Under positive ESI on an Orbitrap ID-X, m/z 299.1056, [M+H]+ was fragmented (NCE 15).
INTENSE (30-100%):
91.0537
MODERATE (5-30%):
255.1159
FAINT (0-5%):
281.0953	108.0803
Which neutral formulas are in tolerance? C11H20F2N2OS2 (-0.6 ppm), C16H15ClN4 (-0.7 ppm), C13H18N2O4S (-1.4 ppm), C13H16ClFN4O (-4.5 ppm); 20 CHNOPSFCl formulas within 5 ppm. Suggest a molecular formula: C13H18N2O4S. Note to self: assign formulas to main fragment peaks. 281.0953 C13H17N2O3S+, 255.1159 C12H19N2O2S+, 91.0537 C7H7+. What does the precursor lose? H2O (water) to 281.0953, CO2 (carbon dioxide) to 255.1159. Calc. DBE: 6. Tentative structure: NS(=O)(=O)C1CCCN(C(=O)OCc2ccccc2)C1.
